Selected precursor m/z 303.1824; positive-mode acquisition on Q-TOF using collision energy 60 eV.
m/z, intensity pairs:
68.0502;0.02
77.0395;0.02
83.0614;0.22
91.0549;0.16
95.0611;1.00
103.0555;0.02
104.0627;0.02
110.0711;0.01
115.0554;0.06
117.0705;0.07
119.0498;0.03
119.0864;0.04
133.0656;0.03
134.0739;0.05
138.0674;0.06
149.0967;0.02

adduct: [M+H]+
precursor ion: C16H23N4O2+
diagnostic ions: 91.0549 = benzyl/tropylium
formula: C16H22N4O2
rdbe: 8
groups: methoxy; urea; benzene ring; pyrazole
smiles: COc1cc(CCNC(=O)NCc2cnn(C)c2)ccc1C
name: 1-[2-(3-methoxy-4-methylphenyl)ethyl]-3-[(1-methyl-1H-pyrazol-4-yl)methyl]urea
